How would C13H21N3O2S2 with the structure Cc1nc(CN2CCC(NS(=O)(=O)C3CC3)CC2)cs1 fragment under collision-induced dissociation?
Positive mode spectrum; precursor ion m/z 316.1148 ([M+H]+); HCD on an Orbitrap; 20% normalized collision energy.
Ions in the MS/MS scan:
82.0650 2 C5H8N+
112.0215 15 C5H6NS+
195.0951 17 C10H15N2S+
316.1146 100 C13H22N3O2S2+
